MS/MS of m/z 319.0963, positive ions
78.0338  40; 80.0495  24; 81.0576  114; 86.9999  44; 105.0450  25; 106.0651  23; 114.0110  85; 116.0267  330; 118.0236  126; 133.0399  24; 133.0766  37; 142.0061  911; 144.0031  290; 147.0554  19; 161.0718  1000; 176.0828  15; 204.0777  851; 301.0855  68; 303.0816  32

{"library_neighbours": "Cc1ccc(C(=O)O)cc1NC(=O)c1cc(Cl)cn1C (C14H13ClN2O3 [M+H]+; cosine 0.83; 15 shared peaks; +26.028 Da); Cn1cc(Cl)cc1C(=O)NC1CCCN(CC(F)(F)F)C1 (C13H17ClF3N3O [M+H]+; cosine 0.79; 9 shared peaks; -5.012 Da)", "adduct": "[M+H]+", "neutral_mass": "318.0884", "candidate_formulas": "C11H24FO3PS2 (+0.5 ppm), C15H15ClN4O2 (+2.1 ppm), C18H11FN4O (-8.4 ppm); 75 CHNOPSFCl formulas within 10 ppm", "formula": "C15H15ClN4O2", "fragments": "161.0718 C9H9N2O+, 142.0061 C6H5ClNO+, 116.0267 C5H7ClN+", "smiles": "Cn1cc(Cl)cc1C(=O)Nc1ccc(N2CCCC2=O)cn1", "instrument": "Bruker timsTOF Pro 2", "collision_energy": "40 eV", "ccs": "176.7"}
